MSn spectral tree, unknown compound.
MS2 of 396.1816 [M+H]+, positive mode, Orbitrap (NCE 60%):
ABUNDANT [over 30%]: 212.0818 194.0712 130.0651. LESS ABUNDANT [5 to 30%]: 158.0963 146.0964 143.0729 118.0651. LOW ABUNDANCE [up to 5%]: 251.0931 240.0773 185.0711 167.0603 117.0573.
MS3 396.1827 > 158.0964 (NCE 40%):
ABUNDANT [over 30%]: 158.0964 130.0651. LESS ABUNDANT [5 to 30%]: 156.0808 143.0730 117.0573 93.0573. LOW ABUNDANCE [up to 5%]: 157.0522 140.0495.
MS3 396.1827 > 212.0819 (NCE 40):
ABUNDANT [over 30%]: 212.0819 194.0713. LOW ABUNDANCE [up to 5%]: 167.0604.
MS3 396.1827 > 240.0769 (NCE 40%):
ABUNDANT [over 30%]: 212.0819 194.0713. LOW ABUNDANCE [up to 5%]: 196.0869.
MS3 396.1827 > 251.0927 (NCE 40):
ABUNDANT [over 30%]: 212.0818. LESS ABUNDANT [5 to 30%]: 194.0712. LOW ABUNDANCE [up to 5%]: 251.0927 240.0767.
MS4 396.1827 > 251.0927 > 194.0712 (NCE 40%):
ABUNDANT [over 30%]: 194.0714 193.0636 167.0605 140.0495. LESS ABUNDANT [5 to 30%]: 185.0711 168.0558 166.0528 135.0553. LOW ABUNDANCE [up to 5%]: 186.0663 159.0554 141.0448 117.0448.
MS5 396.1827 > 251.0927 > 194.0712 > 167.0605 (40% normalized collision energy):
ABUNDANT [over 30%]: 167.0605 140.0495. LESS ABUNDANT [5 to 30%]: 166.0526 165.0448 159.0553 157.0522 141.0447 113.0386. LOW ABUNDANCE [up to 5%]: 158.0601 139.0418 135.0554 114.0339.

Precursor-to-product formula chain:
C24H22N5O+ -(C13H10N4O)-> C11H12N+
C24H22N5O+ -(C12H12N2)-> C12H10N3O+
C24H22N5O+ -(C10H11N)-> C14H11N4O+ -(C2H3NO)-> C12H8N3+ -(CHN)-> C11H7N2+
Q: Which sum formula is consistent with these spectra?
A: C24H21N5O
Q: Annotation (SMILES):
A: O=C(c1cc(-c2cnc3[nH]ccc3c2)ccn1)N1CC2(CCC2)C1c1cccnc1
